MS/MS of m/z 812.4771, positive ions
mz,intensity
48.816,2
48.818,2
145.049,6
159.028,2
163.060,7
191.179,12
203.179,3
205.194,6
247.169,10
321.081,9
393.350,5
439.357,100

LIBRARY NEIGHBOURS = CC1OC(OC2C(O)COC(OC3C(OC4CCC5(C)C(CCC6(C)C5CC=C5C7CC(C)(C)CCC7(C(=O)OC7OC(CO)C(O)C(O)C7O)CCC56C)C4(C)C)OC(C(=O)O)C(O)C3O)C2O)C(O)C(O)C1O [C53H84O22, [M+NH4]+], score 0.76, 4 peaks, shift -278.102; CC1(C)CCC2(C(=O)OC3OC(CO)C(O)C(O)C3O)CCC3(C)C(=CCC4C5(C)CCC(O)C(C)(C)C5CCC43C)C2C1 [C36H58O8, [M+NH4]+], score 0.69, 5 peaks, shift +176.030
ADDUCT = [M+NH4]+
NEUTRAL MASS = 794.4453
FORMULA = C42H66O14
PRECURSOR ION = C42H70NO14+
CLASS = Lipids and lipid-like molecules > Prenol lipids
NP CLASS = Terpenoids; Triterpenoids
GROUPS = carboxylic acid, alcohol, glycoside
SMILES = C1CC2(C)C(CC=C3C4CC(C)(C)CCC4(C(=O)O)CCC32C)C2(C)CCC(OC3OC(C(=O)O)C(O)C(O)C3OC3OC(CO)C(O)C(O)C3O)C(C)(C)C12
NAME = Zingibroside R1
MAIN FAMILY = Araliaceae
INSTRUMENT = Orbitrap ID-X
COLLISION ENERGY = NCE 15%
